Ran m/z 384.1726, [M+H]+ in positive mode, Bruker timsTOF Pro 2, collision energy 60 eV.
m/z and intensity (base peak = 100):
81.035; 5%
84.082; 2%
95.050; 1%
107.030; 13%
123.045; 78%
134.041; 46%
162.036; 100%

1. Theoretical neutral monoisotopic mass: 383.1645
2. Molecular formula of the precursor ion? C21H23FN3O3+
3. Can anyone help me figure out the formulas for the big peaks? 162.036 C9H5FNO+, 134.041 C8H5FN+
4. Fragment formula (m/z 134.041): C8H5FN+
5. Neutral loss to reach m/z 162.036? C12H18N2O2
6. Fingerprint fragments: 84.082 = tetrahydropyridinium (piperidine type)
7. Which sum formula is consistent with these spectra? C21H22FN3O3
8. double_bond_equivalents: 12
9. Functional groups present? amide; benzene ring; indole; piperidine; furan; aryl fluoride
10. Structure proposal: Cc1cc(C(=O)NC2CCN(C(=O)c3c[nH]c4cc(F)ccc34)CC2)c(C)o1
